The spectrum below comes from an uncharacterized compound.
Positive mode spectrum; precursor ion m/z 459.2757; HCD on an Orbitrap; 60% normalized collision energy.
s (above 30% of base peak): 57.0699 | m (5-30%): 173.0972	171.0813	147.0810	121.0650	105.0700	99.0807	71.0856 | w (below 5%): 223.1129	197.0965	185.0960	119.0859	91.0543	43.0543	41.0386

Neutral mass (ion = [M+H]+): 459.2757 - 1.0073 = 458.2684 Da.
5 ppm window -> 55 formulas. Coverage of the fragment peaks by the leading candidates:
C28H34N4O2 +0.5 ppm, 100%
C28H42OS2 +1.6 ppm, 100%
C27H38O6 +3.5 ppm, 100%
Tied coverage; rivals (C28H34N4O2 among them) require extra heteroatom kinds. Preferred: C27H38O6, +3.5 ppm, RDBE 9.
Proposed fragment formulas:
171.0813 C12H11O+, loss of C15H28O5
147.0810 C10H11O+, loss of C17H28O5
121.0650 C8H9O+, loss of C19H30O5
71.0856 C5H11+, loss of C22H28O6
57.0699 C4H9+, loss of C23H30O6; butyl cation
Structural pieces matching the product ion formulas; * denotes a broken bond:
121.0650 *CC1=CC(=O)C=CC1(*)C
71.0856 *CC(C)(C)C
57.0699 *C(C)(C)C
Q: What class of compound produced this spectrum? Lipids and lipid-like molecules > Steroids and steroid derivatives > Pregnane steroids
Which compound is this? prednisolone tebutate, C27H38O6, SMILES CC(C)(C)CC(=O)OCC(=O)C1(O)CCC2C3CCC4=CC(=O)C=CC4(C)C3C(O)CC21C.
